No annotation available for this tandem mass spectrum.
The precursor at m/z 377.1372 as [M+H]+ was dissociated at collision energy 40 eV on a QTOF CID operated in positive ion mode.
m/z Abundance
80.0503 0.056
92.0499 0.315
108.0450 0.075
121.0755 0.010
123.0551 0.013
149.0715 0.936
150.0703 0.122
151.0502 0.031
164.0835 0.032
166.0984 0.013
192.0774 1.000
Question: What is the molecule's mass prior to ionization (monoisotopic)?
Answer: 376.1302
Question: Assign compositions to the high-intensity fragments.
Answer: 192.0774 C9H10N3O2+, 149.0715 C8H9N2O+, 108.0450 C6H6NO+
Question: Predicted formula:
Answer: C18H21ClN4O3
Question: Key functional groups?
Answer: methoxy; urea; benzene ring; pyrimidine; aryl chloride
Question: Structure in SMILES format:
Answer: c1(Cl)ccc(C(CNC(=O)N2CCc3c(ncn(C)c3=O)C2)OC)cc1
